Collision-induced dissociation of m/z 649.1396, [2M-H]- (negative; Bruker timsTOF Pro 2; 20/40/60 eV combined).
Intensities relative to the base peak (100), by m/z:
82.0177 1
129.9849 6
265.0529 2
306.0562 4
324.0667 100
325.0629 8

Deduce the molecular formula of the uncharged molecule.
C13H15N3O5S
